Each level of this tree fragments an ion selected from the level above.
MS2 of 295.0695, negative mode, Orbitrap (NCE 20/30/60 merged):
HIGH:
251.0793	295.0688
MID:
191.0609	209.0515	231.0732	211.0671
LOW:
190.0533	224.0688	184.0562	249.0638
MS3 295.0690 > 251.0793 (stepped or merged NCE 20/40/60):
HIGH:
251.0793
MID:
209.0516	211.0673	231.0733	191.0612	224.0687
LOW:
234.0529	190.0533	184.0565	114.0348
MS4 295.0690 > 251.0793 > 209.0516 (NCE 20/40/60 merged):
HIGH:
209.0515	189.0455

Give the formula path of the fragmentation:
C14H10F3N2O2- -(CO2)-> C13H10F3N2- -(F2H4)-> C13H6FN2-
Give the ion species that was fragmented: [M-H]-. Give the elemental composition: C14H11F3N2O2. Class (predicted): Benzene and substituted derivatives / Trifluoromethylbenzenes. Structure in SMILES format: c1ccc(C(F)(F)F)c(C)c1Nc1ncccc1C(=O)O. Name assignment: Flunixin.
